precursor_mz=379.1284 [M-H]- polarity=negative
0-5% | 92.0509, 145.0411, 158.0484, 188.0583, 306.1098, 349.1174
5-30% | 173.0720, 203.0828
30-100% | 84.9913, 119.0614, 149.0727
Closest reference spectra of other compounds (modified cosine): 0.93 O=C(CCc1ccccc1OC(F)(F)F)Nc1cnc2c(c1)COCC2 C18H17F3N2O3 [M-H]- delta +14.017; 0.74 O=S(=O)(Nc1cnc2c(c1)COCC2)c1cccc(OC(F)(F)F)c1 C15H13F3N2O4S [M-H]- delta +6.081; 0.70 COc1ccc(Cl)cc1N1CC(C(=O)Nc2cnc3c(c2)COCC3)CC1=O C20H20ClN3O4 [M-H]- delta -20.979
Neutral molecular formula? C19H19F3N2O3
Formula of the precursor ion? C19H18F3N2O3-
2D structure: CC(Cc1ccc(OC(F)(F)F)cc1)C(=O)Nc1cnc2c(c1)COCC2
Instrument: Bruker timsTOF Pro 2
Which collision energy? 60 eV
CCS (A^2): 193.0
